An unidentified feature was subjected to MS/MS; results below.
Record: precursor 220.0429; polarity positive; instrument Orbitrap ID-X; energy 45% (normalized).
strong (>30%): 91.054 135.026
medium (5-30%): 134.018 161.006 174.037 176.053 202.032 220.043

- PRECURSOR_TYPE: [M+H]+
- Elemental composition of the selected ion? C11H10NO2S+
- Fragment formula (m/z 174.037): C10H8NS+
- What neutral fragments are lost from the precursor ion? H2O (water) to 202.032, CO2 (carbon dioxide) to 176.053, CH2O2 (formic acid (or H2O + CO)) to 174.037
- Give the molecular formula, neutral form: C11H9NO2S
- Rings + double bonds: 8
- Propose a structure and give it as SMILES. Cc1nc(-c2ccc(C(=O)O)cc2)cs1
